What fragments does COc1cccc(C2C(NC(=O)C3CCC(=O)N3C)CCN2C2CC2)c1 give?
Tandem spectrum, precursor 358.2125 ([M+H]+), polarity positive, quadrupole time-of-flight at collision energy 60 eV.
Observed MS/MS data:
(70.066, 17) <C4H8N+>
(91.055, 18) <C7H7+>
(98.061, 100) <C5H8NO+>
(115.055, 11) <C9H7+>
(121.065, 17) <C8H9O+>
(127.055, 8) <C10H7+>
(128.062, 9) <C10H8+>
(129.070, 7) <C10H9+>
(144.057, 27)
(158.072, 8) <C9H8N3+>
(159.077, 13)
(174.092, 9) <C11H12NO+>
